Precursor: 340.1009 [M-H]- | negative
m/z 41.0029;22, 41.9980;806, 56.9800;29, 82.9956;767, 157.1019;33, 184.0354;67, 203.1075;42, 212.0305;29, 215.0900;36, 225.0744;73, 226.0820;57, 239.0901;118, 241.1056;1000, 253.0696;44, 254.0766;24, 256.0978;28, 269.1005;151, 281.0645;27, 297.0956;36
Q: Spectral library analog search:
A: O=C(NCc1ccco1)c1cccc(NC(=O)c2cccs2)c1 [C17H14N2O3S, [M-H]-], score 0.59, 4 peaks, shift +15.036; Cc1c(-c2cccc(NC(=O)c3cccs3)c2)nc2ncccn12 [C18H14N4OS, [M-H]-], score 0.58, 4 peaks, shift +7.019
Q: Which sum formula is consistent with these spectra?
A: C19H19NO3S
Q: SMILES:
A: CC(C)(C)c1ccc(C2NC(=O)C(O)=C2C(=O)c2cccs2)cc1
Q: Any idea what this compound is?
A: 5-(4-tert-butylphenyl)-3-hydroxy-4-(2-thienylcarbonyl)-1,5-dihydro-2H-pyrrol-2-one
Q: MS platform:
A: Orbitrap ID-X
Q: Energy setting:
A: NCE 60%
